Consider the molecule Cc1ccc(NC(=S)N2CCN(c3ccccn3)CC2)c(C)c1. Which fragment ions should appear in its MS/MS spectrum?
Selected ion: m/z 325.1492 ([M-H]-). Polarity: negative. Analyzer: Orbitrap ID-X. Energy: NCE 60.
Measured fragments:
+++ above 30% of base peak: m/z 93.0452 [C5H5N2-]
++ 5-30%: m/z 57.9751 [CNS-]; 107.0608 [C6H7N2-]; 162.1027
